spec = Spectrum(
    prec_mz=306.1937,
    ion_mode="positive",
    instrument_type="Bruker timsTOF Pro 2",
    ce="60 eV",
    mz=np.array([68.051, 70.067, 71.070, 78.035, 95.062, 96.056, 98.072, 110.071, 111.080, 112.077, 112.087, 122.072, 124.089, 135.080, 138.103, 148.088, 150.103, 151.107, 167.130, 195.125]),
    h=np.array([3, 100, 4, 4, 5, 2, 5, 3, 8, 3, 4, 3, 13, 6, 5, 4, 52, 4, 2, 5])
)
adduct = [M+H]+
neutral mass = 305.1852
precursor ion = C15H24N5O2+
fragments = 150.103 C8H12N3+; 135.080 C9H11O+; 124.089 C6H10N3+; 111.080 C7H11O+; 70.067 C4H8N+
diagnostic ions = 70.067 = pyrrolinium (proline/pyrrolidine immonium)
formula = C15H23N5O2
rdbe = 7
groups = amide, pyrrolidine
smiles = CCc1nnc2n1CC(NC(=O)C1CCCN1C(C)=O)CC2
name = (2S)-1-acetyl-N-{3-ethyl-5H,6H,7H,8H-[1,2,4]triazolo[4,3-a]pyridin-6-yl}pyrrolidine-2-carboxamide
